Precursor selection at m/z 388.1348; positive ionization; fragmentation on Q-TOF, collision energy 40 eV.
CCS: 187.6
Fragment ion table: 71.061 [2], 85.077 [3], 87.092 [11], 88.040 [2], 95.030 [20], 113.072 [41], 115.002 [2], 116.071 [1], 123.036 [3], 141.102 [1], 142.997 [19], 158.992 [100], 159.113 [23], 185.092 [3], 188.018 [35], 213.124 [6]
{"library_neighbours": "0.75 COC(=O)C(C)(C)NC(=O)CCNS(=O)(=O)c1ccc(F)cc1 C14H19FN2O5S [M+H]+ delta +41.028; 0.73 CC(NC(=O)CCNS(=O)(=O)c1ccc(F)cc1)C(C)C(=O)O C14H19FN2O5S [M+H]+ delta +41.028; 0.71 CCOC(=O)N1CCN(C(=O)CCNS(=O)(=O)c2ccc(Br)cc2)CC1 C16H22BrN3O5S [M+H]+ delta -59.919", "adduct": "[M+H]+", "candidate_formulas": "C16H22FN3O5S (+2.9 ppm), C19H19ClFN5O (+3.4 ppm), C19H24F3NS2 (-7.0 ppm), C14H22N5O6P (-8.4 ppm); 118 CHNOPSFCl formulas within 10 ppm", "formula": "C16H22FN3O5S", "fragments": "188.018 C7H7FNO2S+; 159.113 C7H15N2O2+; 158.992 C6H4FO2S+; 142.997 C6H4FOS+; 113.072 C5H9N2O+; 95.030 C6H4F+; 87.092 C4H11N2+", "smiles": "CCOC(=O)N1CCN(C(=O)CCNS(=O)(=O)c2ccc(F)cc2)CC1"}
